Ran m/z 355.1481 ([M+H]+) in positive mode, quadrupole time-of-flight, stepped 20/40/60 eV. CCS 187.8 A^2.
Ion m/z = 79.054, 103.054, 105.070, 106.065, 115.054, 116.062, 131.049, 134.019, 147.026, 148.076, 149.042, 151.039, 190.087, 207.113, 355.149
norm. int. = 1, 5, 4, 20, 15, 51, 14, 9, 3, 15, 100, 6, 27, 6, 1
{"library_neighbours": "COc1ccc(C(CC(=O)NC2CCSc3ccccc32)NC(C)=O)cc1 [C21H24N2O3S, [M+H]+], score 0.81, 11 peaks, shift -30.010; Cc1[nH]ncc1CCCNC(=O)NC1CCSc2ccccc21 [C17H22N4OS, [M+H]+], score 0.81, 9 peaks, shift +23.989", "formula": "C20H22N2O2S", "precursor_ion": "C20H23N2O2S+", "groups": "amide, thioether, benzene ring", "smiles": "CC(=O)NC(CC(=O)NC1CCSc2ccccc21)c1ccccc1"}
